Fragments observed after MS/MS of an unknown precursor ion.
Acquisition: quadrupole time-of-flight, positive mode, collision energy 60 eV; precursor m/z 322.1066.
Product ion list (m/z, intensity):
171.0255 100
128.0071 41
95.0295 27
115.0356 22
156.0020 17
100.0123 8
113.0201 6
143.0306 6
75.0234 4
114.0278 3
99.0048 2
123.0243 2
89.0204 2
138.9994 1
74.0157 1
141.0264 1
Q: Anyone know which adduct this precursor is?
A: [M+H]+
Q: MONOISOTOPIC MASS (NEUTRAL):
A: 321.0988
Q: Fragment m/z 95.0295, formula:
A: C6H4F+
Q: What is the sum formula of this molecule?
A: C14H15F4NO3
Q: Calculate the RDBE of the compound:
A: 6
Q: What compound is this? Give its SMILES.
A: COc1cc(F)c(C(=O)N2CCC(O)(C(F)F)CC2)c(F)c1
Q: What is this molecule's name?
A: 1-(2,6-difluoro-4-methoxybenzoyl)-4-(difluoromethyl)piperidin-4-ol
